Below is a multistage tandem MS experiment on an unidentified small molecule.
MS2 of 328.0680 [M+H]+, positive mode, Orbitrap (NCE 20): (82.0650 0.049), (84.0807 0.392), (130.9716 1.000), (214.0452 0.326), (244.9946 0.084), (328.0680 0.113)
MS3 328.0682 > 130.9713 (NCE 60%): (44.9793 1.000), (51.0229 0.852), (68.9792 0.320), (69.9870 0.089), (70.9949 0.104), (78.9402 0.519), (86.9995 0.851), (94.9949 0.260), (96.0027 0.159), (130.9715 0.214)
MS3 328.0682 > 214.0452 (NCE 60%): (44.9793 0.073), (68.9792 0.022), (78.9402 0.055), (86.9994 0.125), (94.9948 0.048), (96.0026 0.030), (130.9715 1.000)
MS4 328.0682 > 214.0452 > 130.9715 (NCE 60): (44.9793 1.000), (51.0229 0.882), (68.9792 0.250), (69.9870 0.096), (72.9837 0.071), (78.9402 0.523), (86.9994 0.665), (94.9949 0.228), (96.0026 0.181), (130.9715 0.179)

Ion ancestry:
C14H16ClFN3OS+ -(C4H3FN2O)-> C10H13ClNS+ -(C5H9N)-> C5H4ClS+
{"formula": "C14H15ClFN3OS", "smiles": "Fc1cnc(OC2CCN(Cc3ccc(Cl)s3)CC2)nc1"}
